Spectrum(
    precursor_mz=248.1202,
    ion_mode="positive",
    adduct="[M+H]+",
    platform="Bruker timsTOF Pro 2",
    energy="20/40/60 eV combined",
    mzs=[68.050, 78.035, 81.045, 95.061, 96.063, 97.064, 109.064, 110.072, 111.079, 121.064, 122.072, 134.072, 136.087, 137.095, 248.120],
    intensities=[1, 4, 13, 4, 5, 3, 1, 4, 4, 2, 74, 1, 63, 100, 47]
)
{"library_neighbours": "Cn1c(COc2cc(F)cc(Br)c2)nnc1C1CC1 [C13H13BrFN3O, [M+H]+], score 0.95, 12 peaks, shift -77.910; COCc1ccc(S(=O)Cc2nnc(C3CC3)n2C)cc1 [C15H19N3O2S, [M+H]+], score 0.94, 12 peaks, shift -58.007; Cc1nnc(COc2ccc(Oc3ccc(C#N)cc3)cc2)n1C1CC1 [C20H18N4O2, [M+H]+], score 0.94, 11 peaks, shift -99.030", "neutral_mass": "247.1121", "formula": "C13H14FN3O", "fragments": "136.087 C7H10N3+; 110.072 C5H8N3+", "groups": "benzene ring, aryl fluoride", "smiles": "Cn1c(COc2cccc(F)c2)nnc1C1CC1", "name": "3-cyclopropyl-5-[(3-fluorophenoxy)methyl]-4-methyl-4H-1,2,4-triazole"}
